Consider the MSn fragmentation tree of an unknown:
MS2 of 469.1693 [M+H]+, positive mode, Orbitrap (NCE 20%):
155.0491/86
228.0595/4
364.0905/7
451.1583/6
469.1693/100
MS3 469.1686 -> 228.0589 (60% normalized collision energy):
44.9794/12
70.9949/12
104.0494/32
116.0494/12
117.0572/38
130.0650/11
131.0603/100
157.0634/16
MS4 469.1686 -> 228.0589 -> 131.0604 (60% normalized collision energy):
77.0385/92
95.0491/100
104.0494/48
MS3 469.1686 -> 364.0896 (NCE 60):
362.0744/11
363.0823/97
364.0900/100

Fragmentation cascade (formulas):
C27H25N4O2S+ -(C15H15NO2)-> C12H10N3S+
C27H25N4O2S+ -(C4H11NO2)-> C23H14N3S+
Formula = C27H24N4O2S
Class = Naphthalenecarboxylic acids and derivatives
Smiles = O=C(Nc1ccccc1-c1cn2c(CN3CCC(O)C3)csc2n1)c1ccc2ccccc2c1
